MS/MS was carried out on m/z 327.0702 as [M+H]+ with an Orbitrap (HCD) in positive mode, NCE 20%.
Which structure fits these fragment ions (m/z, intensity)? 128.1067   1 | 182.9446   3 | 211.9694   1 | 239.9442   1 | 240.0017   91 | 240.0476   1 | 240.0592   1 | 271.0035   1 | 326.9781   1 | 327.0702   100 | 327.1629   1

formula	C14H19BrN2O2
neutral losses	C4H9NO (morpholine) to 240.0017
smiles	O=C(NCCCN1CCOCC1)c1ccccc1Br
